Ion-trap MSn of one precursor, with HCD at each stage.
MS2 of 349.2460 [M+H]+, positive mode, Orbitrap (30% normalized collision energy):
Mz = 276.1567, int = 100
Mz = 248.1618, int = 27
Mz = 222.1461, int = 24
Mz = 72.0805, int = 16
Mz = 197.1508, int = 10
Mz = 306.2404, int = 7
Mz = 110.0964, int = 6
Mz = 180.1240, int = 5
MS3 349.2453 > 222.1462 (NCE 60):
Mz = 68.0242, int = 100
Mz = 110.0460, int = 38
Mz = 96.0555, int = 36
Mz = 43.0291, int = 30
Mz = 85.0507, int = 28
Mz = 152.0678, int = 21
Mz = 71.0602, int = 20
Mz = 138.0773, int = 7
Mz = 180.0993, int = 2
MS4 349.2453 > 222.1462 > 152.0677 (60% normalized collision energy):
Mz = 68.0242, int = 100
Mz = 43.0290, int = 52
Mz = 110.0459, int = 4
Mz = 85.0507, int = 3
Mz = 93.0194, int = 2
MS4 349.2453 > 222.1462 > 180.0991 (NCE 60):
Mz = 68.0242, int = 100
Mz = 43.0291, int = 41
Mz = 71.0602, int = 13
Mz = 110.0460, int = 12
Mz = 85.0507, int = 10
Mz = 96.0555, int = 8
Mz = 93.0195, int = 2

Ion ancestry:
C16H29N8O+ -(C7H13NO)-> C9H16N7+ -(C3H6)-> C6H10N7+
FORMULA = C16H28N8O
SMILES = CCNc1nc(NC(C)C)nc(N(C#N)C(C)C(=O)N(CC)CC)n1
NAME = 2-{cyano[4-(ethylamino)-6-(isopropylamino)-1,3,5-triazin-2-yl]amino}-N,N-diethylpropanamide
